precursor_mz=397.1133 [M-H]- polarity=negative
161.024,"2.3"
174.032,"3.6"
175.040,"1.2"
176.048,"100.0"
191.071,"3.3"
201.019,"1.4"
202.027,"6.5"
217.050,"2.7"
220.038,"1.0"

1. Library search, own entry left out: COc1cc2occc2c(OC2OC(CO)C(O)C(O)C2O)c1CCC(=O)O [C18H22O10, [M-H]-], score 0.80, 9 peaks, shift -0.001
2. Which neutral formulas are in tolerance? C11H25ClF2N4O5S (+0.9 ppm), C18H22O10 (-1.8 ppm), C17H25F3O3S2 (+2.1 ppm), C12H27Cl2F2N4O2P (-2.8 ppm), C14H24ClFN4O4S (+3.8 ppm); 91 CHNOPSFCl formulas within 5 ppm
3. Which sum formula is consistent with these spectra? C18H22O10
4. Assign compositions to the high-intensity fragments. 202.027 C11H6O4-, 176.048 C10H8O3-, 174.032 C10H6O3-
5. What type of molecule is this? Carbohydrates and carbohydrate conjugates
6. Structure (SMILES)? COc1c(OC2OC(CO)C(O)C(O)C2O)c(CCC(=O)O)cc2ccoc12
7. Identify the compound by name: Cnidioside B
8. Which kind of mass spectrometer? Orbitrap ID-X
9. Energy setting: 60% (normalized)
